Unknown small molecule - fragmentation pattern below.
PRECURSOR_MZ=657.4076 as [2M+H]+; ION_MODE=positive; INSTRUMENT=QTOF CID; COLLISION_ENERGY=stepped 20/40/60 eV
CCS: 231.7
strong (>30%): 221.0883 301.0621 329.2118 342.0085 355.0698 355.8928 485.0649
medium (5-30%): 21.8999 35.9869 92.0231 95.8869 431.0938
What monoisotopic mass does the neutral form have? 328.2012. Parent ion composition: C34H49N12O2+. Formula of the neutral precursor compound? C17H24N6O. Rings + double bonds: 9. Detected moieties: urea; pyridine; pyrrolidine; pyrazole. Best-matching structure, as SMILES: CN(Cc1cnn(C)c1)C(=O)NCc1ccc(N2CCCC2)nc1.
